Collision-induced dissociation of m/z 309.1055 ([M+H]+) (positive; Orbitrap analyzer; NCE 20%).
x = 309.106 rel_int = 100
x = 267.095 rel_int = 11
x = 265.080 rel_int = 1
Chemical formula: C18H16N2OS
What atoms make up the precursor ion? C18H17N2OS+
Assigned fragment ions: 267.095 C16H15N2S+
Q: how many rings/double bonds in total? 12
SMILES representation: CC(=O)CSc1nc2c(c(-c3ccccc3)c1C#N)CCC2
